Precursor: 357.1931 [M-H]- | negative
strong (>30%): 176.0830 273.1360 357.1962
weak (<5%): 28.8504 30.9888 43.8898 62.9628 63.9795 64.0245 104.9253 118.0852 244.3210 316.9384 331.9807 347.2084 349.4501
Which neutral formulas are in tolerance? C19H26N4O3 (-0.3 ppm), C18H31ClN2O3 (-5.4 ppm), C12H31N4O6P (+6.3 ppm); 45 CHNOPSFCl formulas within 10 ppm. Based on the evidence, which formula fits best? C19H26N4O3. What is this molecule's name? 1-(2,2-dimethylpropanoyl)-N-[3-(2-oxoimidazolidin-1-yl)phenyl]pyrrolidine-2-carboxamide. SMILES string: C1CCC(C(=O)Nc2cccc(N3CCNC3=O)c2)N1C(=O)C(C)(C)C. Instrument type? Bruker timsTOF Pro 2. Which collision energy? 40 eV. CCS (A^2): 214.6.
